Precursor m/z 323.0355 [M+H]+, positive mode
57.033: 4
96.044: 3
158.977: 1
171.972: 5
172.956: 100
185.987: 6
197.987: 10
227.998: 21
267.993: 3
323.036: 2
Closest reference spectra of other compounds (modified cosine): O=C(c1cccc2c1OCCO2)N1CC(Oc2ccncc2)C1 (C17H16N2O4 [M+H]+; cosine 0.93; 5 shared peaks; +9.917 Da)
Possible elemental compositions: C9H9F2N4O5P (+1.1 ppm), C15H12Cl2N2O2 (+2.0 ppm), C10H11FN2O7S (+3.5 ppm); 52 CHNOPSFCl formulas within 5 ppm
Identify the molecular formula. C15H12Cl2N2O2
Label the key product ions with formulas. 227.998 C10H8Cl2NO+, 197.987 C9H6Cl2N+, 185.987 C8H6Cl2N+, 172.956 C7H3Cl2O+, 171.972 C7H4Cl2N+, 57.033 C3H5O+
What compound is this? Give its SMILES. O=C(c1ccc(Cl)cc1Cl)N1CC(Oc2ccncc2)C1
MS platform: Orbitrap ID-X
Collision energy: NCE 30%
